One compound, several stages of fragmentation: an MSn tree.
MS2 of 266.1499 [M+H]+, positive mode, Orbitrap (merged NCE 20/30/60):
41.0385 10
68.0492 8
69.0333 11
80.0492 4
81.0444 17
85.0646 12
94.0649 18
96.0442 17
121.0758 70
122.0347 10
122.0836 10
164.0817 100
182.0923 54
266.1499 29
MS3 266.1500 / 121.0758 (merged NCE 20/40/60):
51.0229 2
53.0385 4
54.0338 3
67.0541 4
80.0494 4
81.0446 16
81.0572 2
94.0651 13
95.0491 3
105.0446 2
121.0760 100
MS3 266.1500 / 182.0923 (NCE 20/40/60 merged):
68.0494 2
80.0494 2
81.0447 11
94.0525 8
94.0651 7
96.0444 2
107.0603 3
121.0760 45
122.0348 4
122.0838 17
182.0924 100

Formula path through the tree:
C13H20N3O3+, minus C6H11NO3 gives C7H9N2+
C13H20N3O3+, minus C5H8O gives C8H12N3O2+
1. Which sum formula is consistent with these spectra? C13H19N3O3
2. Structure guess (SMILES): O=C(NOC1CCCCO1)C1CCCn2nccc21
